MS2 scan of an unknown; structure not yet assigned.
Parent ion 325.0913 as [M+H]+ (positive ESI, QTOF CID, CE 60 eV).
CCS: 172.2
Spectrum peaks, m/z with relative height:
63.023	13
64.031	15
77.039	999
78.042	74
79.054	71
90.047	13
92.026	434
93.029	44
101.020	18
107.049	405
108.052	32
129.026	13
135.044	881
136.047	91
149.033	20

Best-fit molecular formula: C14H11F3N4O2
What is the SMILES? COc1ccc(-c2nnc(Cn3ccc(C(F)(F)F)n3)o2)cc1
